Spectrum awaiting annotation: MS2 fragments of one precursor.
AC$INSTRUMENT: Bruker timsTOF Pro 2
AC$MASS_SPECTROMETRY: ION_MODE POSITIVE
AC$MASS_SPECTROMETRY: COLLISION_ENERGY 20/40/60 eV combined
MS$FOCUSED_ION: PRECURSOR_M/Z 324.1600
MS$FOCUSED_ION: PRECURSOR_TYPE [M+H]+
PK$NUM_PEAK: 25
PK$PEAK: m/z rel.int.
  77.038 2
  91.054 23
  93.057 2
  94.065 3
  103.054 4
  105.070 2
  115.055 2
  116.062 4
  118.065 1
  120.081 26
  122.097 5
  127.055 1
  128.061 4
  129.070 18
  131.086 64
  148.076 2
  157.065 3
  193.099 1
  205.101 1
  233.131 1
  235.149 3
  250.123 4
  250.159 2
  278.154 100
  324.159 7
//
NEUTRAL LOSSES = CH2O2 (formic acid (or H2O + CO)) to 278.154
FORMULA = C20H21NO3
SMILES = c1(C(C)C(=O)O)cccc(NC(=O)C2CCCc3ccccc32)c1
